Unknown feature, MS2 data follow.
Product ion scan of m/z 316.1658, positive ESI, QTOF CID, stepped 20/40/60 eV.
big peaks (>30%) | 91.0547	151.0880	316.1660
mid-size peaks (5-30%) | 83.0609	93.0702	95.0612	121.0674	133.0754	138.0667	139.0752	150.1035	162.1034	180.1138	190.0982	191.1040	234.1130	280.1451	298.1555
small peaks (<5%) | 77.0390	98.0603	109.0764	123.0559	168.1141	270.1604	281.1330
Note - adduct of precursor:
[M+H]+
Can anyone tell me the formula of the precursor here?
C17H22N3O3+
Q: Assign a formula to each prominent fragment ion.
234.1130 C13H16NO3+; 151.0880 C8H11N2O+; 91.0547 C7H7+
What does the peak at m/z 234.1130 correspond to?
C13H16NO3+
Identify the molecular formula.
C17H21N3O3
Annotated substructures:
amide, benzene ring, pyrazole
Structure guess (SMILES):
Cc1ccc(OCC(=O)NC2CCOC2c2ccnn2C)cc1
Can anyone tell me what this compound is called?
N-[(2S,3S)-2-(1-methyl-1H-pyrazol-5-yl)oxolan-3-yl]-2-(4-methylphenoxy)acetamide
